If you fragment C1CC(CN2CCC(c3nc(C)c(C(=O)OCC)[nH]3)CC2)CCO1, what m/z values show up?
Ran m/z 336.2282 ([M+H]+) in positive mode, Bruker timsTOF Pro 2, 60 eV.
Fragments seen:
mz:97.065 I:536 annotation:C6H9O+
mz:99.081 I:595 annotation:C6H11O+
mz:147.093 I:536 annotation:C9H11N2+
mz:161.072 I:776 annotation:C9H9N2O+
mz:164.083 I:600
mz:175.088 I:1000 annotation:C10H11N2O+
mz:190.098 I:484 annotation:C10H12N3O+
mz:192.114 I:507 annotation:C10H14N3O+
Ion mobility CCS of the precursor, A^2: 184.3
